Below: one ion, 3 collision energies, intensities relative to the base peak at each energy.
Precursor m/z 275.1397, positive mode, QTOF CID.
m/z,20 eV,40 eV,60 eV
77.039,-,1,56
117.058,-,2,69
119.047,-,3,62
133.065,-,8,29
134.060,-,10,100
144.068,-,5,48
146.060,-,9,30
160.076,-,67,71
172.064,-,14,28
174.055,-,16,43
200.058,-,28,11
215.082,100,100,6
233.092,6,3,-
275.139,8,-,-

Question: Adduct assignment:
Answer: [M+H]+
Question: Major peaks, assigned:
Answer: 215.082 C12H11N2O2+, 200.058 C11H8N2O2+, 172.064 C10H8N2O+, 144.068 C9H8N2+, 77.039 C6H5+
Question: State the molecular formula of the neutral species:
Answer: C15H18N2O3
Question: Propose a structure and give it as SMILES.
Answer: CCCOC(=O)c1nc(-c2cccc(OC)c2)[nH]c1C
